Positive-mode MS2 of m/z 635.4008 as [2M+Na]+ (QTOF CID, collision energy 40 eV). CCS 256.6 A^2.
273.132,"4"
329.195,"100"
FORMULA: C16H26N4O2
FRAGMENTS: 329.195 C16H26N4NaO2+, 273.132 C12H18N4NaO2+
RDBE: 6
SMILES: Cc1c(C(=O)N(CC(N)=O)C2CCCC2)cnn1C(C)(C)C
